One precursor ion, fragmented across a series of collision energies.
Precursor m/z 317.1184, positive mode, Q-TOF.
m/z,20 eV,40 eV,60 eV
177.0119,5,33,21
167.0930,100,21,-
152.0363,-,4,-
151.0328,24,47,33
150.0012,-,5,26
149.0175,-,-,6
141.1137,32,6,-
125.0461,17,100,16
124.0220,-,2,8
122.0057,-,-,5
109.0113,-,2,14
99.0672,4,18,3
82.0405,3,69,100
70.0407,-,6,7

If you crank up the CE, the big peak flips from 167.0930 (C7H11N4O+) to 82.0405 (C3H4N3+).
ADDUCT: [M+H]+
FRAGMENTS: 177.0119 C8H5N2OS+; 167.0930 C7H11N4O+; 151.0328 C7H7N2S+; 141.1137 C6H13N4+; 125.0461 C4H5N4O+; 99.0672 C3H7N4+; 82.0405 C3H4N3+
FORMULA: C14H16N6OS
SMILES: CC(C)n1cnnc1CNC(=O)Nc1nc2ccccc2s1
